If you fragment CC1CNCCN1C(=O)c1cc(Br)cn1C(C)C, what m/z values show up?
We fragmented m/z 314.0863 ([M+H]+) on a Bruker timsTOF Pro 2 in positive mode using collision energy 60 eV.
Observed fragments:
+++, >30%:
143.945 [C4H3BrN+], 171.940 [C5H3BrNO+]
++, 5-30%:
92.934, 116.934
+, <5%:
213.987 [C8H9BrNO+], 83.038 [C4H5NO+]
CCS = 169.4
